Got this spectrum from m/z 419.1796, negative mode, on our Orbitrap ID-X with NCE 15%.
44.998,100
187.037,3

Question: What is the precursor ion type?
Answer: [M+HCOO]-
Question: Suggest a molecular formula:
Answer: C18H25F3N2O3
Question: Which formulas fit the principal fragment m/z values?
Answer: 187.037 C9H6F3O-
Question: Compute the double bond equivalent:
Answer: 6
Question: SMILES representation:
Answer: CC(O)CN1CCN(C(=O)C(C)(O)c2ccccc2C(F)(F)F)CC1C
